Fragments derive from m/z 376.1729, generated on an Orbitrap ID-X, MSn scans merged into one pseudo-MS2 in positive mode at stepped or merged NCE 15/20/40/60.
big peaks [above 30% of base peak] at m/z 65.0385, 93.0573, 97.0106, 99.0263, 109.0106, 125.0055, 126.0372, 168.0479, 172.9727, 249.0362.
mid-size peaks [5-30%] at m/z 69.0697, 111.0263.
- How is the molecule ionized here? [M+NH4]+
- Candidate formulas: C16H26N2O3S2 (+1.6 ppm), C15H28ClFO4S (+2.8 ppm), C14H31O4PS2 (-3.0 ppm), C19H22F4S (+3.5 ppm), C15H22F4O5 (-3.5 ppm); 45 CHNOPSFCl formulas within 5 ppm
- From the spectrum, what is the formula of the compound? C16H26N2O3S2
- Deduce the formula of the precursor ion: C16H30N3O3S2+
- Annotated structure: CC(=O)NCCc1ccc(S(=O)(=O)NC2CCCCCCC2)s1
